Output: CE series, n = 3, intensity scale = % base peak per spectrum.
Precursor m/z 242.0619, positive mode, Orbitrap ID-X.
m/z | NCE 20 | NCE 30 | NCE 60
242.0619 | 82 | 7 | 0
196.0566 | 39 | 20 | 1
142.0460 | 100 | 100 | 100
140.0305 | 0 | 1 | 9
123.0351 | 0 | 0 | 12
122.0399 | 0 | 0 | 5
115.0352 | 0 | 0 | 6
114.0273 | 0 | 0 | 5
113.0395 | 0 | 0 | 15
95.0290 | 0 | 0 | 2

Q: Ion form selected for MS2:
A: [M+H]+
Q: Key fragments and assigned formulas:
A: 196.0566 C10H8F2NO+, 142.0460 C7H6F2N+
Q: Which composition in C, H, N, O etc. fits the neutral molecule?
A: C11H9F2NO3
Q: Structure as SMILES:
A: O=C(O)C1CC(=O)N(c2ccc(F)cc2F)C1
